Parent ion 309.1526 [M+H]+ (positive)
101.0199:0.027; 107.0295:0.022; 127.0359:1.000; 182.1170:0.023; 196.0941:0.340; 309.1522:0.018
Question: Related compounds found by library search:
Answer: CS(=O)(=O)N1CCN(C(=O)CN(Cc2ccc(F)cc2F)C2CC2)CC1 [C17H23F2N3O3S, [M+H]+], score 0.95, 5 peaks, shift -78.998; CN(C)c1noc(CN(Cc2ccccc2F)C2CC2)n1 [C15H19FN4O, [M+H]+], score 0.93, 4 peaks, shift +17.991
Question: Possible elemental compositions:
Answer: C15H18F2N4O (+1.5 ppm), C15H21FN4S (-5.8 ppm), C16H27Cl2F (-6.7 ppm), C9H21ClN8O2 (-7.4 ppm); 27 CHNOPSFCl formulas within 10 ppm
Question: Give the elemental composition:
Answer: C15H18F2N4O
Question: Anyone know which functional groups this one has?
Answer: tertiary amine, benzene ring, aryl fluoride
Question: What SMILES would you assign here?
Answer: CN(C)c1noc(CN(Cc2ccc(F)cc2F)C2CC2)n1
Question: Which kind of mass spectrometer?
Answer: Bruker timsTOF Pro 2
Question: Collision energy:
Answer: stepped 20/40/60 eV
Question: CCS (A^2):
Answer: 165.1
